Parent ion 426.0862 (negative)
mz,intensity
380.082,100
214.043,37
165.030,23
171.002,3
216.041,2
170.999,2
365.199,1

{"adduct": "[M+HCOO]-", "candidate_formulas": "C18H20FNO3S2 (+3.0 ppm), C17H17ClFN3O4 (-3.1 ppm), C13H13ClFN9O2 (+4.0 ppm), C19H13F2N5S (+5.3 ppm), C14H22ClFN3O2PS (+9.7 ppm); 145 CHNOPSFCl formulas within 10 ppm", "formula": "C17H17ClFN3O4", "precursor_ion": "C18H18ClFN3O6-", "fragments": "380.082 C17H16ClFN3O4-; 171.002 C8H5ClFO-; 165.030 C7H5N2O3-", "smiles": "NC(=O)c1ccc(CNC(=O)N2CCOC(c3ccc(F)c(Cl)c3)C2)o1", "instrument": "Bruker timsTOF Pro 2", "collision_energy": "20 eV", "ccs": "194.1"}
